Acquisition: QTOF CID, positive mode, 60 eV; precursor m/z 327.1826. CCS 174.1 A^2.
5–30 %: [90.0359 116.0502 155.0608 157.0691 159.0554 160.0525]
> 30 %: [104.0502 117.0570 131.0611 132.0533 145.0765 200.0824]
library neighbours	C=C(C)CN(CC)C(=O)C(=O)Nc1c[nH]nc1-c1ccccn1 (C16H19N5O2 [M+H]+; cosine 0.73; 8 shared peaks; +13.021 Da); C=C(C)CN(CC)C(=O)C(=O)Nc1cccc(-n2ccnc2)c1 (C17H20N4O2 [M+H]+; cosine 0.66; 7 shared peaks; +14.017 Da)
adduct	[M+H]+
formula	C18H22N4O2
precursor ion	C18H23N4O2+
smiles	c1cc(C)n(-c2ccccc2NC(=O)C(=O)N(CC)CC(=C)C)n1
